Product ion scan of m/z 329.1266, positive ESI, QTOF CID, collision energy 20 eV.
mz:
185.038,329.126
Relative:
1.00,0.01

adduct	[M+H]+
candidate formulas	C15H21ClN2O4 (+1.0 ppm), C8H21ClN8O2S (-1.1 ppm), C10H21FN4O5S (-7.1 ppm), C8H15F3N8O3 (-7.9 ppm); 59 CHNOPSFCl formulas within 10 ppm
formula	C15H21ClN2O4
rdbe	6
groups	amide; methoxy; tertiary amine; benzene ring; morpholine; aryl chloride
smiles	C(N)(=O)C1C(C)OCCN1Cc1cc(Cl)c(OC)c(OC)c1
name	(2R,3S)-4-[(3-chloro-4,5-dimethoxyphenyl)methyl]-2-methylmorpholine-3-carboxamide
